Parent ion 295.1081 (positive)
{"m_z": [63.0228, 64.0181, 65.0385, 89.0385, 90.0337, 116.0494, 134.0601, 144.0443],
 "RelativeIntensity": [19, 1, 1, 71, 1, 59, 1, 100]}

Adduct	[M+H]+
Neutral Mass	294.1004
Candidate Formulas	C9H16ClFN6O2 (+0.3 ppm), C17H14N2O3 (+1.3 ppm), C14H15FN2O4 (-2.6 ppm), C14H18ClF3O (+3.4 ppm), C12H15ClN6O (+4.2 ppm); 21 CHNOPSFCl formulas within 5 ppm
Formula	C17H14N2O3
Fragments	144.0443 C9H6NO+; 116.0494 C8H6N+; 89.0385 C7H5+
Rdbe	12
Class	Benzenoids / Benzene and substituted derivatives
Name	Cephalandole B
Smiles	COC(=O)c1ccccc1NC(=O)c1c[nH]c2ccccc12
Instrument	Orbitrap ID-X, MSn scans merged into one pseudo-MS2
Collision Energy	merged NCE 15/20/40/60
